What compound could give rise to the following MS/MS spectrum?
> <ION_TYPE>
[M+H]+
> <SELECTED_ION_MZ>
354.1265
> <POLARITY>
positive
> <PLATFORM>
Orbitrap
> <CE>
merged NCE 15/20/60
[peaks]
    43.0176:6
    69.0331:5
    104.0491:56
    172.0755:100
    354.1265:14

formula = C19H19N3O2S
groups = thioether; benzene ring; pyrimidine
smiles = S(Cc1nc(-c2ccccc2)oc1C)c1nc(=O)c2c([nH]1)CCCC2
